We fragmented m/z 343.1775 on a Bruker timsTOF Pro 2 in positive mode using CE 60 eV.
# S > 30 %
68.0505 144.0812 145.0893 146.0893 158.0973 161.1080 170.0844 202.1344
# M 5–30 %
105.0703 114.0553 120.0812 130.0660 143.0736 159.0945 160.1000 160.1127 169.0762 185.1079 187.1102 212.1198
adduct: [M+H]+
neutral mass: 342.1692
precursor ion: C18H23N4O3+
fragments: 212.1198 C13H14N3+; 202.1344 C12H16N3+; 185.1079 C12H13N2+; 170.0844 C11H10N2+; 169.0762 C11H9N2+; 114.0553 C5H8NO2+; 105.0703 C8H9+; 68.0505 C4H6N+
formula: C18H22N4O3
rdbe: 10
groups: carboxylic acid; amide; secondary amine; benzene ring; pyrrolidine; pyrazole
name: (2S,5R)-5-{[1-(3,5-dimethylphenyl)-5-methyl-1H-pyrazol-3-yl]carbamoyl}pyrrolidine-2-carboxylic acid
smiles: Cc1cc(C)cc(-n2nc(NC(=O)C3CCC(C(=O)O)N3)cc2C)c1
